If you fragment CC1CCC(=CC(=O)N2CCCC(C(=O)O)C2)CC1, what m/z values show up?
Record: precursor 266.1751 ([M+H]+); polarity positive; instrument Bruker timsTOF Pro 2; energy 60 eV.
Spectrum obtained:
Major (>30%) at m/z 95.0863 [C7H11+], 93.0708 [C7H9+], 91.0554 [C7H7+], 84.0811 [C5H10N+], 81.0703 [C6H9+], 79.0549 [C6H7+], 77.0390 [C6H5+], 67.0549 [C5H7+].
Ion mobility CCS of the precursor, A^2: 163.1
